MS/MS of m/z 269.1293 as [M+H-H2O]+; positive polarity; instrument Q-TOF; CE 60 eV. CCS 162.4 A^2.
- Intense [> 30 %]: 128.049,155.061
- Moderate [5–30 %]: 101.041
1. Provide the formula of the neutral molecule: C16H18N2O3
2. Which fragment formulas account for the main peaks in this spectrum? 155.061 C10H7N2+; 128.049 C9H6N+
3. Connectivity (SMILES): O=C(NC1(CO)CCOCC1)c1cccc2cccnc12
